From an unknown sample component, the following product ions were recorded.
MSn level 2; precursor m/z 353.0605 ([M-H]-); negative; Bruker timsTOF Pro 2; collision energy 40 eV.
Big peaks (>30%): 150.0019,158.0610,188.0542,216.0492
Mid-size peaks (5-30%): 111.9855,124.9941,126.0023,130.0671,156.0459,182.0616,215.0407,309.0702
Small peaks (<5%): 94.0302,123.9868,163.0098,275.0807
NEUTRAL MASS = 354.0674
FRAGMENTS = 309.0702 C17H13N2O2S-; 158.0610 C10H8NO-; 150.0019 C7H4NOS-; 124.9941 C5H3NOS-; 111.9855 C4H2NOS-
FORMULA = C18H14N2O4S
SMILES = O=C(O)C1Cc2ccccc2CN1C(=O)c1cnc(-c2ccco2)s1
